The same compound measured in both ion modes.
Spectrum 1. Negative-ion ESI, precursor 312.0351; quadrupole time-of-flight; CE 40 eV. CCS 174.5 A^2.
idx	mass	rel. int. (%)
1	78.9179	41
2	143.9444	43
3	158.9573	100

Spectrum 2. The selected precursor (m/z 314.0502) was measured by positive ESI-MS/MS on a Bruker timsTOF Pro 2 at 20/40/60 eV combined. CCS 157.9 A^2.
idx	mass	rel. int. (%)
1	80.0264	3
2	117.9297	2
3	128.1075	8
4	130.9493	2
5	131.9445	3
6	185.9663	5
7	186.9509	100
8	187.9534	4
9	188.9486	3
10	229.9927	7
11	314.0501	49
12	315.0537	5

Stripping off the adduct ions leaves 313.0424 from 312.0351 as [M-H]-, 313.0429 from 314.0502 as [M+H]+.
{"formula": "C12H16BrN3O2", "fragments": "from the [M+H]+ precursor, 229.9927 C7H9BrN3O+; 186.9509 C5H4BrN2O+; 185.9663 C5H5BrN3+; 128.1075 C7H14NO+", "smiles": "Cc1n[nH]c(C(=O)N2CCOC3CCCC32)c1Br"}
